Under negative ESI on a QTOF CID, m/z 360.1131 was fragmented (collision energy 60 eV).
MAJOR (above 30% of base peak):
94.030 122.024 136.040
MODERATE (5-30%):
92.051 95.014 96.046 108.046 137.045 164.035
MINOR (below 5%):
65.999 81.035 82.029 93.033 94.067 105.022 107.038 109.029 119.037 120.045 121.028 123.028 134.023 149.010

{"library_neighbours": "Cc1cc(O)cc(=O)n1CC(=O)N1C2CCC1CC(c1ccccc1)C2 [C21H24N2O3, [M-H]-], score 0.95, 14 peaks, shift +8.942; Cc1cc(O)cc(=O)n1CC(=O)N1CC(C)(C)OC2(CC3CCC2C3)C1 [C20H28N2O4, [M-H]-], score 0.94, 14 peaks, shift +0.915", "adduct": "[M-H]-", "neutral_mass": "361.1193", "formula": "C18H20ClN3O3", "fragments": "164.035 C8H6NO3-; 136.040 C7H6NO2-; 122.024 C6H4NO2-; 96.046 C5H6NO-; 94.030 C5H4NO-", "smiles": "Cc1cc(O)cc(=O)n1CC(=O)N1CCN(c2cccc(Cl)c2)CC1", "name": "1-{2-[4-(3-chlorophenyl)piperazin-1-yl]-2-oxoethyl}-4-hydroxy-6-methyl-1,2-dihydropyridin-2-one"}
